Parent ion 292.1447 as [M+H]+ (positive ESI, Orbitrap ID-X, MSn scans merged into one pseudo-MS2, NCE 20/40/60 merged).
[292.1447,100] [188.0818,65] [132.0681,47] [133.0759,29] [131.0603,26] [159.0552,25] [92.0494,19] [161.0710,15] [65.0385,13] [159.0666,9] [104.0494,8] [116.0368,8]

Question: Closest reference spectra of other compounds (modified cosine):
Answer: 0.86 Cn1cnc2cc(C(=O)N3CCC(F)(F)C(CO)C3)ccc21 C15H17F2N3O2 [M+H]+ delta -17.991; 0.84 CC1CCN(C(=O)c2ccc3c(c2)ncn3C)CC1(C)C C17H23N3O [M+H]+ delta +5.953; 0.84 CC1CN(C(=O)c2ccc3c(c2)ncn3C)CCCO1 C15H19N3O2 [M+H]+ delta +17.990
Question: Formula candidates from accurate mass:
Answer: C18H17N3O (+0.9 ppm), C10H18F5N3O (+1.4 ppm), C15H18FN3O2 (-3.0 ppm), C7H20ClF2N7O (-4.0 ppm), C16H22NO2P (-4.8 ppm); 9 CHNOPSFCl formulas within 5 ppm
Question: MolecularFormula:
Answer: C18H17N3O
Question: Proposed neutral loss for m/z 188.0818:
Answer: C8H8
Question: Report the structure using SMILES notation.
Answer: Cn1cnc2cc(C(=O)N3CCc4ccccc4C3)ccc21
